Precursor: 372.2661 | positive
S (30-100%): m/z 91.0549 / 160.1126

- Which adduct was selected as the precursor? [M+H]+
- Identify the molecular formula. C22H33N3O2
- Identify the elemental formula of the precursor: C22H34N3O2+
- Library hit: 1-(1-benzylpyrrolidine-2-carbonyl)-4-[(oxan-4-yl)methyl]piperazine
- Tentative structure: O=C(C1CCCN1Cc1ccccc1)N1CCN(CC2CCOCC2)CC1
- Instrument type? Bruker timsTOF Pro 2
- Energy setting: 40 eV
